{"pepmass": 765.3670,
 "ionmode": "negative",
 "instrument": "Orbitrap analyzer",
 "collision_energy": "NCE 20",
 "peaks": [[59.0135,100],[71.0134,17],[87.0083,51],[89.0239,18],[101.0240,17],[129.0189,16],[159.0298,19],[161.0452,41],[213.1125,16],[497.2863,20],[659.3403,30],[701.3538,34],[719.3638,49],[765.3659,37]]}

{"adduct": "[M+HCOO]-", "neutral_mass": "720.3721", "precursor_ion": "C39H57O15-", "fragments": "719.3638 C38H55O13-, 701.3538 C38H53O12-, 659.3403 C36H51O11-, 161.0452 C6H9O5-, 159.0298 C6H7O5-, 89.0239 C3H5O3-, 87.0083 C3H3O3-, 59.0135 C2H3O2-", "neutral_losses": "CH2O2 (formic acid from the adduct) to 719.3638", "diagnostic_ions": "59.0135 = acetate or sugar cross-ring ion", "formula": "C38H56O13", "rdbe": "11", "class": "Lipids and lipid-like molecules > Steroids and steroid derivatives > Steroidal glycosides", "np_class": "Terpenoids; Triterpenoids; Cucurbitane triterpenoids", "groups": "ester, ketone, alcohol, glycoside, steroid-type tetracycle", "smiles": "CC(=O)OC(C)(C)C=CC(=O)C(C)(O)C1C(O)CC2(C)C3CC=C4C(CC(OC5OC(CO)C(O)C(O)C5O)C(=O)C4(C)C)C3(C)C(=O)CC12C", "name": "Arvenin I", "reported_from": "Citrullus colocynthis, Iberis umbellata"}
